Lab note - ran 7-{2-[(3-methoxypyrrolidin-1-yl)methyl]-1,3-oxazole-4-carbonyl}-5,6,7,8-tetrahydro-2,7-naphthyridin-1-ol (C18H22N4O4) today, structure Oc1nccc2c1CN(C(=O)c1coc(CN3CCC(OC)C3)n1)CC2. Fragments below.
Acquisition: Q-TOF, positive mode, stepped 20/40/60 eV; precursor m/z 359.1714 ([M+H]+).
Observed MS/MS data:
82.066=0.171 "C5H8N+",
84.081=0.039 "C5H10N+",
86.061=0.055 "C4H8NO+",
114.092=1.000 "C6H12NO+",
327.146=0.107 "C17H19N4O3+",
359.172=0.711 "C18H23N4O4+"
Ion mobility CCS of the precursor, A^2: 180.5
